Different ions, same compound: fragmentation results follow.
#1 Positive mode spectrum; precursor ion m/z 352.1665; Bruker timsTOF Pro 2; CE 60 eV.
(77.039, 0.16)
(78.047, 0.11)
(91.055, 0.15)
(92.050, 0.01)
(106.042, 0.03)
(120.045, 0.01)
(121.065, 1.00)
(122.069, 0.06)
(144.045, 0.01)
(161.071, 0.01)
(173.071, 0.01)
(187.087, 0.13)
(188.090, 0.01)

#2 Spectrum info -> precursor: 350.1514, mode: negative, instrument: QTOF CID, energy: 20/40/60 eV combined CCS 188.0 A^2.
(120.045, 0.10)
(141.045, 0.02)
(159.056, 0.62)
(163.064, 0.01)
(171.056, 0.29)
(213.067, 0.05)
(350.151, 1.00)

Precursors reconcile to 351.1592 from 352.1665 as [M+H]+; 351.1587 from 350.1514 as [M-H]-.
{"formula": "C20H21N3O3", "fragments": "from the [M+H]+ precursor, 187.087 C11H11N2O+; 121.065 C8H9O+; 91.055 C7H7+; 78.047 C6H6+; 77.039 C6H5+", "smiles": "COc1ccc(CNC(=O)CCCc2nc3ccccc3c(=O)[nH]2)cc1"}
